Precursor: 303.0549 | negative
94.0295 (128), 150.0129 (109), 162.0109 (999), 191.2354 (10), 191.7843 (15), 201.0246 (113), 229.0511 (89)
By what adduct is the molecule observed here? [M-H]-
Suggest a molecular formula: C15H13ClN2O3
Annotate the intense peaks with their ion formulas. 162.0109 C9H5ClN-, 94.0295 C5H4NO-
Structure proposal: O=C(O)CN(C(=O)c1ccnc2cc(Cl)ccc12)C1CC1
Instrument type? Bruker timsTOF Pro 2
Which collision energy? 60 eV
Collision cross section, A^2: 244.2
